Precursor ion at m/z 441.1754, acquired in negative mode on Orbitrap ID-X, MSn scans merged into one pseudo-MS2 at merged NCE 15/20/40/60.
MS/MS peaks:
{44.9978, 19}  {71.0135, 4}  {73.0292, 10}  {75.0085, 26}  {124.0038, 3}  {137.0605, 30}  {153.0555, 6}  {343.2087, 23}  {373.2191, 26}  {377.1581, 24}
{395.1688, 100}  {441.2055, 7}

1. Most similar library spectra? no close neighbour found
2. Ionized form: [M+HCOO]-
3. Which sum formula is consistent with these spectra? C20H28O8
4. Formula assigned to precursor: C21H29O10-
5. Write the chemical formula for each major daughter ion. 395.1688 C20H27O8-, 377.1581 C20H25O7-, 153.0555 C8H9O3-, 137.0605 C8H9O2-, 75.0085 C2H3O3-, 73.0292 C3H5O2-, 71.0135 C3H3O2-, 44.9978 CHO2-
